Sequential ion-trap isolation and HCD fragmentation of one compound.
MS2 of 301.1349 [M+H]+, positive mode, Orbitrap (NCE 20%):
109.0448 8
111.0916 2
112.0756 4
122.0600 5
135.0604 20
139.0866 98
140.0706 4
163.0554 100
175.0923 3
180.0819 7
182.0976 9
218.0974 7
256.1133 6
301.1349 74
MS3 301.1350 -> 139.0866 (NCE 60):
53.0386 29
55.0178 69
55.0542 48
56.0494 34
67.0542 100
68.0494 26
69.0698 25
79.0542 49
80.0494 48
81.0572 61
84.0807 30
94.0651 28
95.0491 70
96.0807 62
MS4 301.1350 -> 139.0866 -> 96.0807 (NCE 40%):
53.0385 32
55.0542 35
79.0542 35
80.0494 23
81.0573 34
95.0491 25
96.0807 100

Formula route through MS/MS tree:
C17H18FN2O2+ -(C10H7FO)-> C7H11N2O+ -(CHNO)-> C6H10N+
{"formula": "C17H17FN2O2", "smiles": "O=C(Nc1noc2c1CCCC2)C1CC1c1ccc(F)cc1"}
